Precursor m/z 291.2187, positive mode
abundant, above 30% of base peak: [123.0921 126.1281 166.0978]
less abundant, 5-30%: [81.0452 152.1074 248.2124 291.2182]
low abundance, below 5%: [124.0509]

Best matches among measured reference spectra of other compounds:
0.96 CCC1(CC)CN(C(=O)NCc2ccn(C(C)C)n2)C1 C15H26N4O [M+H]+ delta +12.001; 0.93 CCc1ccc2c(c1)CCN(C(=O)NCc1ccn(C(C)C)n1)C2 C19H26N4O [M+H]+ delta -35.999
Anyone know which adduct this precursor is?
[M+H]+
Possible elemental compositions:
C16H26N4O (+2.6 ppm), C15H31ClN2O (-3.7 ppm), C9H23FN10 (+7.9 ppm), C13H30N4OS (-9.0 ppm); 8 CHNOPSFCl formulas within 10 ppm
Neutral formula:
C16H26N4O
Compound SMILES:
C(=O)(NCc1ccn(C(C)C)n1)N1CCC(CC2CC2)C1
MS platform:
Bruker timsTOF Pro 2
CE:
20 eV
CCS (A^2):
176.7
